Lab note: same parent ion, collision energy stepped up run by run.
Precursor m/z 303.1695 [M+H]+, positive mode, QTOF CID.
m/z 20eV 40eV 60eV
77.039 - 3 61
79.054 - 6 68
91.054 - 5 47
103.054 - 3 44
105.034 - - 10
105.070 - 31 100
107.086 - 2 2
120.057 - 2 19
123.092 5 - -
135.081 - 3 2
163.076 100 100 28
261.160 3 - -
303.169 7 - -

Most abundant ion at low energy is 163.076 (C10H11O2+); at high energy it is 105.070 (C8H9+).
Fragments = 163.076 C10H11O2+, 120.057 C8H8O+, 105.070 C8H9+, 103.054 C8H7+, 91.054 C7H7+, 79.054 C6H7+, 77.039 C6H5+
Formula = C17H22N2O3
Smiles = COc1c(C)cc(C(=O)N2C3CCC2CC(=O)NC3)cc1C
